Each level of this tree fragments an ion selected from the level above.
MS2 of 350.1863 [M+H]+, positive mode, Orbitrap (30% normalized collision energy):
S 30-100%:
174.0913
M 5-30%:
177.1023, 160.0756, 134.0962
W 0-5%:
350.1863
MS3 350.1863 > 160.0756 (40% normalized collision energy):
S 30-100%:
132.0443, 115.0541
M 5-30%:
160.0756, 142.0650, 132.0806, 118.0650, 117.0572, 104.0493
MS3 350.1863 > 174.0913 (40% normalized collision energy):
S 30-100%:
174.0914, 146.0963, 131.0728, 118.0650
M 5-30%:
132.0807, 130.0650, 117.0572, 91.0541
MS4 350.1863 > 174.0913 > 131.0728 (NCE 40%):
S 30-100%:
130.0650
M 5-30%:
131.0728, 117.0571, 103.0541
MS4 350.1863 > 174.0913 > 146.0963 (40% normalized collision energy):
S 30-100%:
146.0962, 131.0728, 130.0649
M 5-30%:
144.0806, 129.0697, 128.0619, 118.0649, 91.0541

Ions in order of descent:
C21H24N3O2+ -(C11H14N2O)-> C10H10NO+
C21H24N3O2+ -(C10H12N2O)-> C11H12NO+ -(C2H3O)-> C9H9N+
C21H24N3O2+ -(C10H12N2O)-> C11H12NO+ -(CO)-> C10H12N+
Q: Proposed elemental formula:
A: C21H23N3O2
Q: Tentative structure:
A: Cc1ccc(N2CC(NC(=O)N3CCCc4ccccc43)CC2=O)cc1
